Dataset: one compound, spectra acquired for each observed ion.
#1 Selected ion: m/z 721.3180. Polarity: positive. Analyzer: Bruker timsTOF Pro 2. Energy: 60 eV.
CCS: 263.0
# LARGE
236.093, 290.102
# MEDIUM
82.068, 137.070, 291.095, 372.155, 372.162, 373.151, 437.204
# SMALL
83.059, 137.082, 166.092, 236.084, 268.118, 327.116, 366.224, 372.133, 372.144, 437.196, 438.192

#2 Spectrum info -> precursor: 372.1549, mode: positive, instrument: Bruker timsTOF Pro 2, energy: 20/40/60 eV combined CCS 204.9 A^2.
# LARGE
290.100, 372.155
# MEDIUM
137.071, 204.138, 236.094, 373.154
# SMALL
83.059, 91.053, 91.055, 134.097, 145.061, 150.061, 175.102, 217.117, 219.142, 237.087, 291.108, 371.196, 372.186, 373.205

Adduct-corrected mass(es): 349.1644 from 721.3180 as [2M+Na]+, 349.1657 from 372.1549 as [M+Na]+.
Which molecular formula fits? C18H19N7O. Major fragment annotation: from the [M+Na]+ precursor, 290.100 C14H13N5NaO+; 236.094 C13H10N5+. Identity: 2-(3,5-dimethyl-1H-pyrazol-1-yl)-5-{5-[2-(4-methyl-1H-pyrazol-1-yl)ethyl]-1,2,4-oxadiazol-3-yl}pyridine. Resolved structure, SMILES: Cc1cnn(CCc2nc(-c3ccc(-n4nc(C)cc4C)nc3)no2)c1.
